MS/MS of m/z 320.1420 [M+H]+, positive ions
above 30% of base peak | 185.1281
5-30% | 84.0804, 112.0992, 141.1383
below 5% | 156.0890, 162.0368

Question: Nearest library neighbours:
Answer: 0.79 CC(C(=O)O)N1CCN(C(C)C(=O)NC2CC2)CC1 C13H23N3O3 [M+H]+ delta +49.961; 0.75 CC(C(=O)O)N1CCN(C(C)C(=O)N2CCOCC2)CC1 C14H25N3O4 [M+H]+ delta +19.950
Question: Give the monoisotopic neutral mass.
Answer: 319.1354
Question: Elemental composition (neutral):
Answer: C16H21N3O2S
Question: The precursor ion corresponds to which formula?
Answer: C16H22N3O2S+
Question: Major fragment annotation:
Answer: 185.1281 C9H17N2O2+, 141.1383 C8H17N2+, 84.0804 C5H10N+
Question: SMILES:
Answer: CC(c1nc2ccccc2s1)N1CCN(CCC(=O)O)CC1
Question: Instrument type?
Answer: Orbitrap ID-X
Question: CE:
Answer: NCE 30
